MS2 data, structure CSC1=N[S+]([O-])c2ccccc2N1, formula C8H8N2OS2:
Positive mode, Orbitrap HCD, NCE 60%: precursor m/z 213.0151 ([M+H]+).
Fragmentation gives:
"M/Z","I"
"74.0056","100"
"79.0414","26"
"91.0414","31"
"92.0492","27"
"96.0441","27"
"97.0520","25"
"134.0472","59"
"140.0162","24"
